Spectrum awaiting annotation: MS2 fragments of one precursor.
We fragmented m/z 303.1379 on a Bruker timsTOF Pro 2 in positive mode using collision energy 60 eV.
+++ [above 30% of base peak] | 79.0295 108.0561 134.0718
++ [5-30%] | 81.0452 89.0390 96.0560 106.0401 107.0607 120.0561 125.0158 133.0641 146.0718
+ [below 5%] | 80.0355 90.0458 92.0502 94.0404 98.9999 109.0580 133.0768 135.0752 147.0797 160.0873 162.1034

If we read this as [M+H]+, the neutral should be 303.1379 - 1.0073 = 302.1306 Da.
Accurate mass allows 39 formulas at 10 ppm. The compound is C16H19ClN4 (+2.6 ppm, 9 rings plus double bonds).
Main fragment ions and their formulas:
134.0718 C7H8N3+, loss of C9H12ClN
125.0158 C7H6Cl+, loss of C9H14N4; chlorobenzyl
108.0561 C5H6N3+, loss of C11H14ClN
81.0452 C4H5N2+, loss of C12H15ClN2
79.0295 C4H3N2+, loss of C12H17ClN2
Hence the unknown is Clc1ccccc1CNC1CCN(c2ncccn2)CC1, corresponding to C16H19ClN4.
